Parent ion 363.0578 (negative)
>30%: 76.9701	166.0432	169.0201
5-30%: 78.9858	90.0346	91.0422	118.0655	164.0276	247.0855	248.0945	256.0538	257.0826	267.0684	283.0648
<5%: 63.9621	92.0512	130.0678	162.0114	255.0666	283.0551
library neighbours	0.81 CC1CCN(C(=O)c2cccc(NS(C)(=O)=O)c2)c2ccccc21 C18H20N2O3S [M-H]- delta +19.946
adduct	[M-H]-
formula	C17H17ClN2O3S
precursor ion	C17H16ClN2O3S-
fragments	283.0648 C16H12ClN2O-, 257.0826 C15H14ClN2-, 256.0538 C15H11ClNO-, 166.0432 C9H9ClN-, 164.0276 C9H7ClN-, 90.0346 C6H4N-, 78.9858 CH3O2S-, 76.9701 CHO2S-
smiles	C1CCN(C(=O)c2cccc(NS(C)(=O)=O)c2)c2ccc(Cl)cc21
name	N-[3-(6-chloro-1,2,3,4-tetrahydroquinoline-1-carbonyl)phenyl]methanesulfonamide
instrument	Bruker timsTOF Pro 2
collision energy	60 eV
ccs	184.7
